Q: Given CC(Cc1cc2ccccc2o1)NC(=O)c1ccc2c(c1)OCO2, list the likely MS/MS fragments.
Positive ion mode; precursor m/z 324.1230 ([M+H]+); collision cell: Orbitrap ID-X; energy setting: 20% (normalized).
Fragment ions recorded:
117.0696 [3%] (C9H9+)
123.0439 [4%] (C7H7O2+)
149.0232 [100%] (C8H5O3+)
159.0804 [77%] (C11H11O+)
166.0499 [80%] (C8H8NO3+)
192.0655 [23%] (C10H10NO3+)
306.1104 [3%]
324.1224 [5%] (C19H18NO4+)
